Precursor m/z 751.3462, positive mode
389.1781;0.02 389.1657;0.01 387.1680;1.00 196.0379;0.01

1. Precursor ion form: [2M+Na]+
2. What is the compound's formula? C22H24N2O3
3. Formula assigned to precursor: C44H48N4NaO6+
4. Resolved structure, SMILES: O=C(COC(=O)c1ccc2ccccc2n1)NC12CC3CC(CC(C3)C1)C2
5. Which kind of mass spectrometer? Bruker timsTOF Pro 2
6. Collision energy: 60 eV
7. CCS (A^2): 273.2
